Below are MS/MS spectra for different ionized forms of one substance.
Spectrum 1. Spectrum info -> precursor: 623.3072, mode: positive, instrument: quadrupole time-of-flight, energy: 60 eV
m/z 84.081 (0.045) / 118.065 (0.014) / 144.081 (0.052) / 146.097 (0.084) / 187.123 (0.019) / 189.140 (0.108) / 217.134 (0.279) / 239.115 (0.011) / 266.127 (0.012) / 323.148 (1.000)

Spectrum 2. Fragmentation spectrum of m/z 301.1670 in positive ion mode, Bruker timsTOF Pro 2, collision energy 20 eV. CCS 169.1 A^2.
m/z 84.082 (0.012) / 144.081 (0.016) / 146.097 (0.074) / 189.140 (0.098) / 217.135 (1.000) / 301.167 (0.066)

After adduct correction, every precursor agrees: 300.1590 from 623.3072 as [2M+Na]+, 300.1597 from 301.1670 as [M+H]+.
Formula	C16H20N4O2
Fragments	from the [2M+Na]+ precursor, 323.148 C16H20N4NaO2+, 217.134 C13H17N2O+, 189.140 C12H17N2+, 146.097 C10H12N+, 144.081 C10H10N+
Smiles	C(c1nnc(C)o1)N(C)C1CCCN(c2ccccc2)C1=O
